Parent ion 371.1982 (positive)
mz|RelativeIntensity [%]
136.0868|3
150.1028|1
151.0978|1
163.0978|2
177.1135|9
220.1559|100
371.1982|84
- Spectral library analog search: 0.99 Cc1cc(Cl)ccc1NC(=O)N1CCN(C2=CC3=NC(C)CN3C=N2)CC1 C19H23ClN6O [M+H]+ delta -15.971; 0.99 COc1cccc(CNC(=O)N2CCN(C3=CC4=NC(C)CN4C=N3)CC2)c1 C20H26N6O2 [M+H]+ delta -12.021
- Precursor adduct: [M+H]+
- Formula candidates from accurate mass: C18H27FN2O5 (+1.4 ppm), C19H23FN6O (-2.2 ppm), C21H26F4O (-2.8 ppm); 30 CHNOPSFCl formulas within 5 ppm
- Provide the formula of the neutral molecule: C19H23FN6O
- Substance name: N-[(3-FLUOROPHENYL)METHYL]-4-{3-METHYL-2H,3H-IMIDAZO[1,2-C]PYRIMIDIN-7-YL}PIPERAZINE-1-CARBOXAMIDE
- Any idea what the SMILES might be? CC1CN=C2C=C(N3CCN(C(=O)NCc4cccc(F)c4)CC3)N=CN21
- Which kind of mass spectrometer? Orbitrap ID-X
- CE: merged NCE 20/45/60
